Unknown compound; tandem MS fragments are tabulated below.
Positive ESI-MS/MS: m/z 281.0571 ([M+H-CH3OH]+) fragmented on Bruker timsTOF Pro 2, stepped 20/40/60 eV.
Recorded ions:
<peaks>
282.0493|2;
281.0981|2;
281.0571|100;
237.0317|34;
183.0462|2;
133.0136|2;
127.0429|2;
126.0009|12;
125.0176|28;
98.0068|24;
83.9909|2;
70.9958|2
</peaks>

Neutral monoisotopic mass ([M+H-CH3OH]+): 281.0571 + 31.0189 = 312.0760 Da
Entry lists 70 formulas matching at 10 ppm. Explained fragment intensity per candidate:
C11H15F3N2O3S +1.6 ppm, 98%
C9H12N8O3S +2.3 ppm, 98%
C10H14F2N2O7 -2.8 ppm, 98%
C14H14F2N2O2S +5.2 ppm, 98%
Candidates C11H15F3N2O3S and C9H12N8O3S explain the spectrum equally; C11H15F3N2O3S is correct (+1.6 ppm, RDBE 4).
Taking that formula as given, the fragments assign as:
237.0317 C8H8F3N2OS+, loss of C2H4O
126.0009 C5H4NOS+, loss of C5H8F3NO
Fragment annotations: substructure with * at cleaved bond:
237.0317 *C(CN(*)C(=O)c1cc(C)sn1)C(F)(F)F
126.0009 *C(=O)c1cc(C)sn1
Solution: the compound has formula C11H15F3N2O3S and SMILES COCCN(CC(O)C(F)(F)F)C(=O)c1cc(C)sn1.
Stereochemistry: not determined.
